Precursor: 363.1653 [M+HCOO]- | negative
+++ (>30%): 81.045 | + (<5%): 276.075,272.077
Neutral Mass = 318.1667
Candidate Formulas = C14H21F3N4O (+1.1 ppm), C12H26N6S2 (+3.3 ppm), C17H20F2N4 (+4.7 ppm), C9H22N10OS (-8.7 ppm), C16H24F2O4 (+8.9 ppm); 27 CHNOPSFCl formulas within 10 ppm
Formula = C14H21F3N4O
Fragments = 81.045 C4H5N2-
Groups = urea; piperidine; imidazole; trifluoromethyl
Smiles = C(CCn1ccnc1C)NC(=O)N1CCC(C(F)(F)F)CC1
Instrument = Bruker timsTOF Pro 2
Collision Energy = 60 eV
Ccs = 184.1
